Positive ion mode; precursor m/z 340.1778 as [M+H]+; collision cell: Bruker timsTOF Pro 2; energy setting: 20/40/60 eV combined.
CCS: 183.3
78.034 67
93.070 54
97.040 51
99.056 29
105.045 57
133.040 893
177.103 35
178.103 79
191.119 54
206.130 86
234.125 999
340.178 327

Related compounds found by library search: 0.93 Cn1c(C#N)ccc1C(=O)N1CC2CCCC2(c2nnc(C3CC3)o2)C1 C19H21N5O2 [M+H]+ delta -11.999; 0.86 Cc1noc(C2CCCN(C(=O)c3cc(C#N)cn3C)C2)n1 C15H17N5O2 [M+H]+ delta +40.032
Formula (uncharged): C18H21N5O2
What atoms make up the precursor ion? C18H22N5O2+
Identify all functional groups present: amide; nitrile; pyrrolidine
Structural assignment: CCc1nnc(C23CCCC2CN(C(=O)c2ccc(C#N)n2C)C3)o1
